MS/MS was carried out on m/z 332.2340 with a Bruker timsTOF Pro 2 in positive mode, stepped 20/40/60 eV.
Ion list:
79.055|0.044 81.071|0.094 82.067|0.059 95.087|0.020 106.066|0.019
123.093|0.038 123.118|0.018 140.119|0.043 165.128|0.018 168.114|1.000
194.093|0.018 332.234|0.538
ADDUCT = [M+H]+
FORMULA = C19H29N3O2
FRAGMENTS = 168.114 C8H14N3O+; 140.119 C7H14N3+; 82.067 C5H8N+; 81.071 C6H9+; 79.055 C6H7+
RDBE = 7
SMILES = O=C(CC(C1CCC1)C1CCC1)N1CCC(Cc2ncon2)CC1
